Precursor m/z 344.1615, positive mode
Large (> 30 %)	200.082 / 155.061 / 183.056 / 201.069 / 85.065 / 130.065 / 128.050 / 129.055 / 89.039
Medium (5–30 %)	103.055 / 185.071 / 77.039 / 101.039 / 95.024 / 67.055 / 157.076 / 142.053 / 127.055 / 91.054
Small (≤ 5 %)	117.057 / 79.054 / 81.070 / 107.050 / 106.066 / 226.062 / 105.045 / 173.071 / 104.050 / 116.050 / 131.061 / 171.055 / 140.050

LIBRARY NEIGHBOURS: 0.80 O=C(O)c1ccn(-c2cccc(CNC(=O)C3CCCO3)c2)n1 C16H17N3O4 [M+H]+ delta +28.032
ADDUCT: [M+H]+
NEUTRAL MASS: 343.1532
FORMULA: C18H21N3O4
PRECURSOR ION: C18H22N3O4+
FRAGMENTS: 200.082 C11H10N3O+; 185.071 C11H9N2O+; 183.056 C11H7N2O+; 155.061 C10H7N2+; 130.065 C9H8N+; 128.050 C9H6N+; 89.039 C7H5+; 85.065 C5H9O+
DIAGNOSTIC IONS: 77.039 = phenyl
GROUPS: carboxylic acid, amide, benzene ring, pyrazole
NAME: 1-(3-{[2-(oxan-2-yl)acetamido]methyl}phenyl)-1H-pyrazole-3-carboxylic acid
SMILES: O=C(CC1CCCCO1)NCc1cccc(-n2ccc(C(=O)O)n2)c1
INSTRUMENT: Bruker timsTOF Pro 2
COLLISION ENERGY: 60 eV
CCS: 177.8
